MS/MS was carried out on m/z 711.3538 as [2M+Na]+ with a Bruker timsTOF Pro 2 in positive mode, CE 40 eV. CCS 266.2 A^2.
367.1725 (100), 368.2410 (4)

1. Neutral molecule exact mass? 344.1824
2. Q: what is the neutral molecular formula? C16H23F3N4O
